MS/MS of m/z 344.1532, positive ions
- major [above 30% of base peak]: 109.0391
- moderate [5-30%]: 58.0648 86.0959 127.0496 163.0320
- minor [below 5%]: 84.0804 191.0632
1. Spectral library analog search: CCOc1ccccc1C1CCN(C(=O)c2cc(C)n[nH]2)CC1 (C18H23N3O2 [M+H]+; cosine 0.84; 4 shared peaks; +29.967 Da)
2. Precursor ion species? [M+H]+
3. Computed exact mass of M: 343.1467
4. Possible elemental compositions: C17H21N5OS (-2.2 ppm), C13H24ClF2N3O3 (-4.4 ppm), C9H19F6N5O2 (+4.7 ppm); 24 CHNOPSFCl formulas within 5 ppm
5. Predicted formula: C17H21N5OS
6. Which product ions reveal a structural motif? 58.0648 = dimethyliminium
7. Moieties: amide, tertiary amine, benzene ring, pyrazole, thiazole
8. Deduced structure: CN(C)CCCN(C(=O)c1ccn(C)n1)c1nc2ccccc2s1
9. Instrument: Orbitrap ID-X
10. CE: NCE 60%
